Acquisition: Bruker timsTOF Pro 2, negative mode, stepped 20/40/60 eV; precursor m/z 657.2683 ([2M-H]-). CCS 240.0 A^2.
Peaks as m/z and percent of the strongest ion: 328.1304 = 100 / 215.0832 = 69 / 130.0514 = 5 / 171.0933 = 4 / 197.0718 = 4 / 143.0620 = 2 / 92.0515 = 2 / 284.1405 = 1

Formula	C17H19N3O4
Precursor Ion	C34H37N6O8-
Rdbe	10
Smiles	O=C(O)C1COCCN1C(=O)CCc1cnn(-c2ccccc2)c1
